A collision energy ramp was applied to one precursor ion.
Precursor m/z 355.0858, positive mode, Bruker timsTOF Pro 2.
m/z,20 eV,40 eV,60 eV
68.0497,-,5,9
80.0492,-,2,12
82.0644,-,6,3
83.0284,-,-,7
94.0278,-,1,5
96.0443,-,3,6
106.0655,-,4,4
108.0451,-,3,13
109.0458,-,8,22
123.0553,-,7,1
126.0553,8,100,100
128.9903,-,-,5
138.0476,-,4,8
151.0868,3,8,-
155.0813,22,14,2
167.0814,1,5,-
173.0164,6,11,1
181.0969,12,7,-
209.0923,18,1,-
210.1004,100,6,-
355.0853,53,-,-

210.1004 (C10H14N2O3+) dominates at low energy and 126.0553 (C6H8NO2+) at high energy.
{"adduct": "[M+H]+", "formula": "C16H16ClFN2O4", "smiles": "CC(Oc1ccc(F)cc1Cl)C(=O)N1CC(c2cc(CO)on2)C1", "name": "2-(2-chloro-4-fluorophenoxy)-1-{3-[5-(hydroxymethyl)-1,2-oxazol-3-yl]azetidin-1-yl}propan-1-one"}
